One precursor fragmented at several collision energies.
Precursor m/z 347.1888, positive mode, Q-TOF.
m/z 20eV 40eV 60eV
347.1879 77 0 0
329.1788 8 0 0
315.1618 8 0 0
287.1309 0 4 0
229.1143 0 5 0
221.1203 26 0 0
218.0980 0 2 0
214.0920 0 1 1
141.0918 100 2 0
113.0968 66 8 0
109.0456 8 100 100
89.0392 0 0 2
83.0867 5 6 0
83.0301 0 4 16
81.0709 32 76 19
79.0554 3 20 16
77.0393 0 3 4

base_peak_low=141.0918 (C8H13O2+); base_peak_high=109.0456 (C7H6F+)
Adduct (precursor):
[M+H]+
Which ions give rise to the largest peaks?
141.0918 C8H13O2+, 113.0968 C7H13O+, 109.0456 C7H6F+, 81.0709 C6H9+
Provide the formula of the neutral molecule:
C18H23FN4O2
Deduced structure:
COCCC1(C(=O)Nc2nnn(Cc3ccccc3F)c2C)CCC1
